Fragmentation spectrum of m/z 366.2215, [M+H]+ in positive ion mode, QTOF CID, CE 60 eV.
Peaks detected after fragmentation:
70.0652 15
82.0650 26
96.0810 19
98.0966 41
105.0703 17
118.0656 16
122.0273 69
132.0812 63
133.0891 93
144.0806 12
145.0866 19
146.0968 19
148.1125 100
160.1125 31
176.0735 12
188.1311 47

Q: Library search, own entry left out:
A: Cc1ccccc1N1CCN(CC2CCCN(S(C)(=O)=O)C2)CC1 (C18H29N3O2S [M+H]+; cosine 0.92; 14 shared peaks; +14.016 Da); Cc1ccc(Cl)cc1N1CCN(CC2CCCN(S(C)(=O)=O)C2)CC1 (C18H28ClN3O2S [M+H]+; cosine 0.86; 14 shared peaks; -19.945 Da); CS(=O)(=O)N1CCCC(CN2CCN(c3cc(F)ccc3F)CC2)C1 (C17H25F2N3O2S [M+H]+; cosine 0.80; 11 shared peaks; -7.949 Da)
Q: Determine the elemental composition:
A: C19H31N3O2S
Q: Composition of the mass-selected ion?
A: C19H32N3O2S+
Q: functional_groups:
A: tertiary amine, aniline nitrogen, sulfonamide, benzene ring, piperidine, piperazine
Q: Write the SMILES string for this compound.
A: Cc1cccc(N2CCN(CC3CCCN(S(C)(=O)=O)C3)CC2)c1C
